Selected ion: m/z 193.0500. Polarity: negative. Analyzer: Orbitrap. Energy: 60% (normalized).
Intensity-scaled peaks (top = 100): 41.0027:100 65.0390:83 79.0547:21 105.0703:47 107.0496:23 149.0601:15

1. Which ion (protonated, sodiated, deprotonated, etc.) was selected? [M-H]-
2. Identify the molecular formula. C10H10O4
3. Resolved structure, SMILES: O=C(O)CC1COc2cc(O)ccc21
